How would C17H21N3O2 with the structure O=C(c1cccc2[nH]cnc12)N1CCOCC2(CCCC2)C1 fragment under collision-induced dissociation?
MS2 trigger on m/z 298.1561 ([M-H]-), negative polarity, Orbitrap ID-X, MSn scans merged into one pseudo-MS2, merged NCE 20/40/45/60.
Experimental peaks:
41.0144=11
116.0380=10 = C7H4N2-
117.0459=100 = C7H5N2-
161.0355=18
268.1454=16 = C16H18N3O-
298.1558=19 = C17H20N3O2-
